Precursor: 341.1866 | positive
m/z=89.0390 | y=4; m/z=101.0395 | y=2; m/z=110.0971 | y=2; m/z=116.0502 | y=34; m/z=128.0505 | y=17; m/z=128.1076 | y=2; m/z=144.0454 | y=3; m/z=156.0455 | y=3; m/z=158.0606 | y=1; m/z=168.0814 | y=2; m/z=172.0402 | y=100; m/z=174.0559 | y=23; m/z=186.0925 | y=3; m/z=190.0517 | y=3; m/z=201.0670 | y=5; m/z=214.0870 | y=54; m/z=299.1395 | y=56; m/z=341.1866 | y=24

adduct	[M+H]+
formula	C20H24N2O3
smiles	CCCOc1nc2ccccc2cc1C(=O)N1CCC2OCCC2C1
instrument	Bruker timsTOF Pro 2
collision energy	20/40/60 eV combined
ccs	183.6
